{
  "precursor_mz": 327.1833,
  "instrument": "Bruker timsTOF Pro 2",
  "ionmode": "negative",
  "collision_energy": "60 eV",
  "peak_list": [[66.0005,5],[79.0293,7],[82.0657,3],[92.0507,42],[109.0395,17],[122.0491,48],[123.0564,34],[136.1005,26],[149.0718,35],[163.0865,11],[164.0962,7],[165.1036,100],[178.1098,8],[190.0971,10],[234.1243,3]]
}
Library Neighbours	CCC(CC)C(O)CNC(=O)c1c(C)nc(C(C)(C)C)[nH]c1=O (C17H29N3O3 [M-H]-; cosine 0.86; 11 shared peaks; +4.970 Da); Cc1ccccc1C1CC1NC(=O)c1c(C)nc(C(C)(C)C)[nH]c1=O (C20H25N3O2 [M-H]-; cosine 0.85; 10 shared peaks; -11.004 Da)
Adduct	[M-H]-
Formula	C18H24N4O2
Smiles	Cc1nc(C(C)(C)C)[nH]c(=O)c1C(=O)NCCNc1ccccc1
